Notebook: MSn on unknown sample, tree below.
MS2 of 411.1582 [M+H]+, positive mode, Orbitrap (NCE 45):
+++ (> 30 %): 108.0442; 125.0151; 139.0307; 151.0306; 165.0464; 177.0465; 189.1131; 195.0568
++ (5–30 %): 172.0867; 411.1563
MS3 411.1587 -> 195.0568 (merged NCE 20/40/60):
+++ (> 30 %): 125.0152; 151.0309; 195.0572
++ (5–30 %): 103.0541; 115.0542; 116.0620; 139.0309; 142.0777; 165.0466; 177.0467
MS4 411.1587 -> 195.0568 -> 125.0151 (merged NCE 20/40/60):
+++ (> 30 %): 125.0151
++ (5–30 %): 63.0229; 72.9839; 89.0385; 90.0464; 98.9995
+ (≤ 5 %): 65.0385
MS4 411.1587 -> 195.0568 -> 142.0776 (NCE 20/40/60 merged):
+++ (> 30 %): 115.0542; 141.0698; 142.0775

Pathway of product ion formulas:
C22H24ClN4O2+ -(C11H12N4O)-> C11H12ClO+ -(C4H6O)-> C7H6Cl+
C22H24ClN4O2+ -(C11H12N4O)-> C11H12ClO+ -(ClH2O)-> C11H10+
FORMULA: C22H23ClN4O2
SMILES: c1ccnc(-n2ccnc2C)c1CNC(=O)C1(c2ccccc2Cl)CCOCC1
